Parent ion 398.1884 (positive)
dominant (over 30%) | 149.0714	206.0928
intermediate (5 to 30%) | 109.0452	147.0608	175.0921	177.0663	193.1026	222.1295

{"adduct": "[M+H]+", "formula": "C22H24FN3O3", "diagnostic_ions": "109.0452 = fluorobenzyl", "smiles": "COc1ccc(-c2noc(CNC3(Cc4ccc(F)cc4)CCOCC3)n2)cc1", "instrument": "Bruker timsTOF Pro 2", "collision_energy": "20 eV", "ccs": "197.7"}
